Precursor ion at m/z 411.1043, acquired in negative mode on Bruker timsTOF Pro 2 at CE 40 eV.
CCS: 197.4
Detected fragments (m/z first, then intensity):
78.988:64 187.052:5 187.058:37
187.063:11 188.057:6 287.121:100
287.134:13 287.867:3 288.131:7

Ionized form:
[M+HCOO]-
Suggest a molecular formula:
C17H19FN2O4S
Report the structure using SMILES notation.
CN(CC(=O)NCc1ccc(Oc2ccc(F)cc2)cc1)S(C)(=O)=O
